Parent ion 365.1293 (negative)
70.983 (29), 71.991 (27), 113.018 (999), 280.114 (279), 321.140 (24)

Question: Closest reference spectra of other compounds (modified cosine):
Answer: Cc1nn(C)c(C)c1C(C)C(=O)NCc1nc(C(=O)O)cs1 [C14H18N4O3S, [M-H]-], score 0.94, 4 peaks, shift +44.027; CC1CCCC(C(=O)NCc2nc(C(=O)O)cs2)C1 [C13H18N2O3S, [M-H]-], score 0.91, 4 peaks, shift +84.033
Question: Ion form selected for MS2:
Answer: [M-H]-
Question: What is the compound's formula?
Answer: C16H22N4O4S
Question: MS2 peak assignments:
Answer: 113.018 C4H5N2S-
Question: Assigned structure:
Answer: O=C(O)c1csc(CNC(=O)C2CCCN(C(=O)N3CCCC3)C2)n1
Question: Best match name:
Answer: 2-({[1-(pyrrolidine-1-carbonyl)piperidin-3-yl]formamido}methyl)-1,3-thiazole-4-carboxylic acid
Question: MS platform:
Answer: Bruker timsTOF Pro 2
Question: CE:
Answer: 40 eV
Question: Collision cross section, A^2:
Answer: 184.5
